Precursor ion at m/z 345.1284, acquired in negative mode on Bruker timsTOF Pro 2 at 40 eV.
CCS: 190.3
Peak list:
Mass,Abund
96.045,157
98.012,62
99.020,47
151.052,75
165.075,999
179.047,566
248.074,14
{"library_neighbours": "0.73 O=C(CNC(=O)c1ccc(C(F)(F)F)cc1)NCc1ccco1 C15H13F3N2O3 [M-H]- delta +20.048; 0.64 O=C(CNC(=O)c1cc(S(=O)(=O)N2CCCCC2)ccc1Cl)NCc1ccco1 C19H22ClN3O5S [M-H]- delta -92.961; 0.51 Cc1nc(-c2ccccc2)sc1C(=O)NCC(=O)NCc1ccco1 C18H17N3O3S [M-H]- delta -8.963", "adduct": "[M-H]-", "neutral_mass": "346.1351", "formula": "C18H22N2O3S", "rdbe": "9", "smiles": "O=C(CNC(=O)c1cc2c(s1)CCCCCC2)NCc1ccco1", "name": "2-({4H,5H,6H,7H,8H,9H-cycloocta[b]thiophen-2-yl}formamido)-N-[(furan-2-yl)methyl]acetamide"}
